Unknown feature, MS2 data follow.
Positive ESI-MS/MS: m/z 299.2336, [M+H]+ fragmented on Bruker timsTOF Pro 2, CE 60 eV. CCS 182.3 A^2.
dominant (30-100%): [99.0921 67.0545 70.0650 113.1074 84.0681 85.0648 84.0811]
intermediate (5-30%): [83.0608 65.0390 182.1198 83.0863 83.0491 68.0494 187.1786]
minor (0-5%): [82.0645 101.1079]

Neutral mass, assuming [M+H]+: 299.2336 - 1.0073 = 298.2263 Da.
Elemental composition C16H30N2O3 (+2.3 ppm, RDBE 3), picked from 5 formulas within 10 ppm.
Main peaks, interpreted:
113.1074 C6H13N2+, loss of C10H18O3
99.0921 C5H11N2+, loss of C11H20O3
85.0648 C5H9O+, loss of C11H22N2O2
84.0811 C5H10N+, loss of C11H21NO3
84.0681 C4H8N2+, loss of C12H23O3
70.0650 C4H8N+, loss of C12H23NO3
67.0545 C5H7+, loss of C11H24N2O3
Structural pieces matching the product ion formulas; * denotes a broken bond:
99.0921 *CN1CCN(*)CC1
85.0648 *C1CCOCC1
84.0681 *N1CCN(*)CC1
67.0545 *C(*)C(C)(C)C
The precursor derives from 3,3-dimethyl-1-[4-(oxane-4-carbonyl)piperazin-1-yl]butan-2-ol (C16H30N2O3), SMILES C1(C(=O)N2CCN(CC(O)C(C)(C)C)CC2)CCOCC1.
Positional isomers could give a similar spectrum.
